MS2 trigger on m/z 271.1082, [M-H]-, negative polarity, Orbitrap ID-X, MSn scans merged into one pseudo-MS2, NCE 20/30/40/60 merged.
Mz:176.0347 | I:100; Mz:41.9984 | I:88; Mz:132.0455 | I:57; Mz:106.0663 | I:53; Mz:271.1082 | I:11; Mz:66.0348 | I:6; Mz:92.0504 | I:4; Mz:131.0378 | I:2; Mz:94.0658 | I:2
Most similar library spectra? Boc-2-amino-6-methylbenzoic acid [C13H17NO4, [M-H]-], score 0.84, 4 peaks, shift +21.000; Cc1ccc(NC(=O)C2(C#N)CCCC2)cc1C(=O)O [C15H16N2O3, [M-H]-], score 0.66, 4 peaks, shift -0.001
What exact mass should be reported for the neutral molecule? 272.1161
So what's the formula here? C15H16N2O3
Exercise: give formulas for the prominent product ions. 176.0347 C9H6NO3-; 132.0455 C8H6NO-; 41.9984 CNO-
Compound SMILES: Cc1ccc(C(=O)O)cc1NC(=O)C1(C#N)CCCC1
